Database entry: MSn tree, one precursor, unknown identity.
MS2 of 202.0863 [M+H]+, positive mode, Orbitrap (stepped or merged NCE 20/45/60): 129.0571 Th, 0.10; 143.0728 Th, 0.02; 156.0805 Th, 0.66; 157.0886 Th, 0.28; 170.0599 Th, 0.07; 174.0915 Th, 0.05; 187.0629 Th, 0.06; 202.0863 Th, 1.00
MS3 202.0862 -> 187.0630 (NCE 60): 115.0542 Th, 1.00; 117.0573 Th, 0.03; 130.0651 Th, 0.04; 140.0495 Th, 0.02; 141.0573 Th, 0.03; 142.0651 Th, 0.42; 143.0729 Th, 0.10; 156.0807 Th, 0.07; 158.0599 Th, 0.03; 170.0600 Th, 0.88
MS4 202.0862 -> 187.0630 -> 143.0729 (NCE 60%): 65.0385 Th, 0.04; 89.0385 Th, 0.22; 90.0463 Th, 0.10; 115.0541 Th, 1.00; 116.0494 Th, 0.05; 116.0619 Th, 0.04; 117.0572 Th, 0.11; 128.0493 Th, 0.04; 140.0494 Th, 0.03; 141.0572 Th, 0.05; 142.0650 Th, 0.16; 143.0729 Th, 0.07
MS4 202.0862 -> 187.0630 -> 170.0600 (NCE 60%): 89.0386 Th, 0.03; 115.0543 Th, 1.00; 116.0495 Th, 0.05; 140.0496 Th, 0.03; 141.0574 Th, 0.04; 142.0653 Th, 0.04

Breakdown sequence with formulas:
C12H12NO2+ -(CH3)-> C11H9NO2+ -(CO2)-> C10H9N+
C12H12NO2+ -(CH3)-> C11H9NO2+ -(HO)-> C11H8NO+
Question: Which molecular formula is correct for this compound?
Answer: C12H11NO2
Question: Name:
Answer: 2-(quinolin-3-yl)propanoic acid
Question: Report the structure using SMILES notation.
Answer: CC(C(=O)O)c1cnc2ccccc2c1
